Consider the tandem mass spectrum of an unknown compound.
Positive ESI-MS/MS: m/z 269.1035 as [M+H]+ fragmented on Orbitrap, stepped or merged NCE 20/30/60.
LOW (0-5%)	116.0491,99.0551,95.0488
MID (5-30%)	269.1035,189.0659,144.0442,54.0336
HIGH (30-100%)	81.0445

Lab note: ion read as [M+H]+, so M = 269.1035 - 1.0073 = 268.0962 Da.
10 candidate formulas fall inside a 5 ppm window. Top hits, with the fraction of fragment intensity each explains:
C6H14ClFN8O -0.3 ppm, 100%
C14H12N4O2 +0.7 ppm, 100%
C11H13FN4O3 -3.5 ppm, 100%
C9H13ClN8 +3.9 ppm, 93%
Tied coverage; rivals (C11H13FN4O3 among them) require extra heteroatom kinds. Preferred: C14H12N4O2, +0.7 ppm, RDBE 11.
Assigned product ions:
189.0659 C10H9N2O2+, loss of C4H4N2
144.0442 C9H6NO+, loss of C5H7N3O
81.0445 C4H5N2+, loss of C10H8N2O2
54.0336 C3H4N+, loss of C11H9N3O2
Explained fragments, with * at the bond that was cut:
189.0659 *NC(=O)c1cc(-c2ccccc2)no1
144.0442 *c1cc(-c2ccccc2)no1
81.0445 *Cc1cnc[nH]1
The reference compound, o1nc(-c2ccccc2)cc1C(=O)NCc1cnc[nH]1, has the formula C14H12N4O2.
Positional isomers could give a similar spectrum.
